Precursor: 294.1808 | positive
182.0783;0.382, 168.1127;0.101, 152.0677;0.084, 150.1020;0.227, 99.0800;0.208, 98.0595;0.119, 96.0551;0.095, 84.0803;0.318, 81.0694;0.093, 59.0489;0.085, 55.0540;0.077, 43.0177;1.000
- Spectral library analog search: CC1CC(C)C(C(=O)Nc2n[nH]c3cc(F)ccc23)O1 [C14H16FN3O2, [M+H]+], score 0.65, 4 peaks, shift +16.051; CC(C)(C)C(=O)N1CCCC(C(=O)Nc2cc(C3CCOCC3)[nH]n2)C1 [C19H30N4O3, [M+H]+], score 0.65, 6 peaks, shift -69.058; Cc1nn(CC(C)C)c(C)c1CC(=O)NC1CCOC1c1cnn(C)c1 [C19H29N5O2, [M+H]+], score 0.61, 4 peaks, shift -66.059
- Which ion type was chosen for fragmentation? [M+H]+
- What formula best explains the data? C15H23N3O3
- Peak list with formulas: 150.1020 C8H12N3+, 99.0800 C6H11O+, 98.0595 C5H8NO+, 84.0803 C5H10N+, 43.0177 C2H3O+
- Rings/DBs: 6
- Structural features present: amide; pyrazole
- Structure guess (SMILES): n1[nH]c(C2CCCOC2)cc1NC(=O)C1OC(C)CC1C
- So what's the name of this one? 3,5-dimethyl-N-[5-(oxan-3-yl)-1H-pyrazol-3-yl]oxolane-2-carboxamide
- MS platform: Orbitrap ID-X
- Collision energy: NCE 60
